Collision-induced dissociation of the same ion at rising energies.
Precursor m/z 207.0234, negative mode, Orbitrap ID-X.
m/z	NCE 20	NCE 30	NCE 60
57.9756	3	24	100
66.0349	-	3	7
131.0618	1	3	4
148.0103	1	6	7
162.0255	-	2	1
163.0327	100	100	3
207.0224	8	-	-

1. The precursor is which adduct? [M-H]-
2. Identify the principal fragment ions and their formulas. 163.0327 C8H7N2S-
3. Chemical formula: C9H8N2O2S
4. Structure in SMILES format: Cc1ncsc1-c1c[nH]cc1C(=O)O
